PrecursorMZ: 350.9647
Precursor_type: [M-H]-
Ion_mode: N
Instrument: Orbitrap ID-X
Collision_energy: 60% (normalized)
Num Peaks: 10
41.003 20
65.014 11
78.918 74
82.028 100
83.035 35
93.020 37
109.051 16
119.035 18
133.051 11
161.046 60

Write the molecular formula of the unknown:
C13H10BrClN4O
Any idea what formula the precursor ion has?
C13H9BrClN4O-
Which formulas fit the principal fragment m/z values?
161.046 C7H5N4O-, 133.051 C6H5N4-, 83.035 C2H3N4-, 82.028 C2H2N4-, 78.918 Br-
Diagnostic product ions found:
78.918 = bromide
Resolved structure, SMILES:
Clc1cc(Br)ccc1-c1ccc(CNc2ncn[nH]2)o1
